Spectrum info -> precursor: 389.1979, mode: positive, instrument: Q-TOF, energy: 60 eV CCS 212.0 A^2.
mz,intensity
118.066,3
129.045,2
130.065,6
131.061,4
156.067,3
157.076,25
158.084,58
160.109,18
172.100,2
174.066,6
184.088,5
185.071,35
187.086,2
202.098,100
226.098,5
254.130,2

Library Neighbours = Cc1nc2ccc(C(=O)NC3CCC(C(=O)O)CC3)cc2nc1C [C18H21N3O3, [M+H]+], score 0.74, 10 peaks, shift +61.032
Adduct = [M+H]+
Neutral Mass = 388.1899
Formula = C23H24N4O2
Fragments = 202.098 C11H12N3O+; 185.071 C11H9N2O+; 158.084 C10H10N2+; 157.076 C10H9N2+; 130.065 C9H8N+
Smiles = Cc1ccc(N2CCCC(NC(=O)c3ccc4nc5n(c4c3)CCC5)C2=O)cc1
